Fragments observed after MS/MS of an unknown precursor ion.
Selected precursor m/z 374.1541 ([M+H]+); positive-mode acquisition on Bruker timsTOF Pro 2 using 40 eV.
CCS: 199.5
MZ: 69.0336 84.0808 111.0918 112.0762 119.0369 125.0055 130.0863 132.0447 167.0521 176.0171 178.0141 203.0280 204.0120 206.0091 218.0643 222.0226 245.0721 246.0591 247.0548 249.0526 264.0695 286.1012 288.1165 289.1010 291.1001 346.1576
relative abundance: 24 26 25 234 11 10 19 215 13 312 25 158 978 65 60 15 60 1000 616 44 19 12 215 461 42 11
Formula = C19H23N3O3S
Smiles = c1cc(OC(C)C)ccc1-c1nc(C(=O)N2CCNC(=O)C2(C)C)cs1
Name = 3,3-dimethyl-4-{2-[4-(propan-2-yloxy)phenyl]-1,3-thiazole-4-carbonyl}piperazin-2-one
